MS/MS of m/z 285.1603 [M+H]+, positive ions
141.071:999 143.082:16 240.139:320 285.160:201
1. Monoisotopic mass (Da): 284.1525
2. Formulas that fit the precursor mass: C9H22ClFN6O (+0.9 ppm), C11H26Cl2N4 (-1.5 ppm), C17H20N2O2 (+1.9 ppm); 23 CHNOPSFCl formulas within 10 ppm
3. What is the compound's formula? C17H20N2O2
4. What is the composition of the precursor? C17H21N2O2+
5. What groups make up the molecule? amide; methoxy; tertiary amine; benzene ring; pyrrolidine
6. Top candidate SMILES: COC1CC(C(N)=O)N(Cc2ccc3ccccc3c2)C1
7. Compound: (2S,4S)-4-methoxy-1-[(naphthalen-2-yl)methyl]pyrrolidine-2-carboxamide
8. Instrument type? Bruker timsTOF Pro 2
9. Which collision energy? 20 eV
10. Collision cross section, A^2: 167.6
